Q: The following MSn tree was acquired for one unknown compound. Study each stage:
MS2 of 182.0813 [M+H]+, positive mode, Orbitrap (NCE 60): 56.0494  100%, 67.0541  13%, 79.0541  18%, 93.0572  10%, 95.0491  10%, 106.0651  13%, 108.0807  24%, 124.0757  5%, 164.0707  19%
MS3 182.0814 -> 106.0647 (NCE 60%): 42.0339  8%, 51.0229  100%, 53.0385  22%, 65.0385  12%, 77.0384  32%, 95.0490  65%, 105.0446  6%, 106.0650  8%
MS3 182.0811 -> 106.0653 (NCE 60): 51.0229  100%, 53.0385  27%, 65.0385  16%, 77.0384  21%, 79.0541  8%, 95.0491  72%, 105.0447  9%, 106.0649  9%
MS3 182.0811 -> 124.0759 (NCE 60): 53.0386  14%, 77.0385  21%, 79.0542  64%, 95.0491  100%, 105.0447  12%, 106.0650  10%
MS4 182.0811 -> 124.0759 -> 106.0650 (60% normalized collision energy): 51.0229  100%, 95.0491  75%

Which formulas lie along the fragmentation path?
C9H12NO3+ -(C2H4O3)-> C7H8N+
C9H12NO3+ -(C2H4O3)-> C7H8N+
C9H12NO3+ -(C2H2O2)-> C7H10NO+ -(H2O)-> C7H8N+
formula: C9H11NO3
smiles: Cc1cc(C)n(C)c(=O)c1C(=O)O
